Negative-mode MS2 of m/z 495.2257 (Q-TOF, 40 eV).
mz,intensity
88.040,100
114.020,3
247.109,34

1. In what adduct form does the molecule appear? [2M-H]-
2. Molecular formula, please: C13H16N2O3
3. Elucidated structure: O=C(O)CCNC(=O)NC1Cc2ccccc2C1
